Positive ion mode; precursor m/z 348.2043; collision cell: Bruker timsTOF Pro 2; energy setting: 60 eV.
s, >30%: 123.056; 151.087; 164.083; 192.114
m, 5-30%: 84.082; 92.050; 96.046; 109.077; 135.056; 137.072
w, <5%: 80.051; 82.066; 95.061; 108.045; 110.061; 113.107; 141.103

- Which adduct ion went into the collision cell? [M+H]+
- Identify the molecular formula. C17H25N5O3
- Structure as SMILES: CCOc1ncnc2c1CN(CC(=O)NC1CCCCNC1=O)CC2
